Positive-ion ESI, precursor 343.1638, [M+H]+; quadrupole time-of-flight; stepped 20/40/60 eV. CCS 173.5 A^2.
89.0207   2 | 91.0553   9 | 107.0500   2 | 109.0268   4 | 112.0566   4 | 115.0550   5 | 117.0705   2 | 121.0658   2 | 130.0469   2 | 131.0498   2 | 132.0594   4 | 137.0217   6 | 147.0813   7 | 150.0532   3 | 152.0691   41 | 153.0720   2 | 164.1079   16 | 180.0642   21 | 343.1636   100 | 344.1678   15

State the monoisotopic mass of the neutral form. 342.1555
Which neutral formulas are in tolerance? C17H21F3N2O2 (+3.0 ppm), C14H22N4O6 (+7.6 ppm), C16H29ClF2OS (-8.9 ppm); 54 CHNOPSFCl formulas within 10 ppm
Assigned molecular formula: C17H21F3N2O2
Which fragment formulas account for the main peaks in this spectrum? 180.0642 C7H9F3NO+; 152.0691 C6H9F3N+; 137.0217 C5H4F3O+; 109.0268 C4H4F3+
Substance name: (3S,4S)-N-[1-(3-methoxyphenyl)cyclopropyl]-1-methyl-4-(trifluoromethyl)pyrrolidine-3-carboxamide
Proposed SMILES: COc1cccc(C2(NC(=O)C3CN(C)CC3C(F)(F)F)CC2)c1
